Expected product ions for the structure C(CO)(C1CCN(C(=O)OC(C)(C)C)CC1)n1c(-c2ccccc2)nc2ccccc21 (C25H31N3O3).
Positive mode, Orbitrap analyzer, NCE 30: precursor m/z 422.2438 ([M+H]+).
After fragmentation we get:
30-100% | 128.1065 [C7H14NO+] 195.0912 [C13H11N2+] 366.1807 [C21H24N3O3+]
5-30% | 322.1911 [C20H24N3O+] 422.2431 [C25H32N3O3+]
